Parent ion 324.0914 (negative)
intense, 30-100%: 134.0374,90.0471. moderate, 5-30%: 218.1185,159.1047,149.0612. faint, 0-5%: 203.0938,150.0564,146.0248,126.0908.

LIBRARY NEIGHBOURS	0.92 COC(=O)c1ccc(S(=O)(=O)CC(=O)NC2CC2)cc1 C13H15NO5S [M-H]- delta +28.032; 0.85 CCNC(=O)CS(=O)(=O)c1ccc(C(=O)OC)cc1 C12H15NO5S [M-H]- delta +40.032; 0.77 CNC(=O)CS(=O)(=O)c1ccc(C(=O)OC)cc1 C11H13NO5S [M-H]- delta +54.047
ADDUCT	[M-H]-
FORMULA	C15H19NO5S
FRAGMENTS	134.0374 C8H6O2-, 90.0471 C7H6-
NAME	methyl 4-[(cyclopentylcarbamoyl)methanesulfonyl]benzoate
SMILES	COC(=O)c1ccc(S(=O)(=O)CC(=O)NC2CCCC2)cc1
INSTRUMENT	Bruker timsTOF Pro 2
COLLISION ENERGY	40 eV
CCS	181.4
